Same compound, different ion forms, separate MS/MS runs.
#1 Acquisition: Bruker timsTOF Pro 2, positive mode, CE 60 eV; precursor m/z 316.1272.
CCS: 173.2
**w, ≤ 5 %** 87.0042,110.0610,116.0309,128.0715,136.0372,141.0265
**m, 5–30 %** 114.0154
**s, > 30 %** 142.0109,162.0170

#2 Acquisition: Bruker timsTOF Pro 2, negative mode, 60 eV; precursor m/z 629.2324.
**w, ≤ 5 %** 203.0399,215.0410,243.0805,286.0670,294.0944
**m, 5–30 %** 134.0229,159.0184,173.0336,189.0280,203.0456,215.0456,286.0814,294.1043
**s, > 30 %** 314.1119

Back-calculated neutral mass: 315.1199 from 316.1272 as [M+H]+; 315.1198 from 629.2324 as [2M-H]-.
FORMULA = C14H16F3N3O2
FRAGMENTS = from the [M+H]+ precursor, 162.0170 C6H3F3NO+, 114.0154 C5H2F2N+
SMILES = O=C(NC1CN(C(=O)c2c[nH]c(C(F)(F)F)c2)C1)C1CCC1
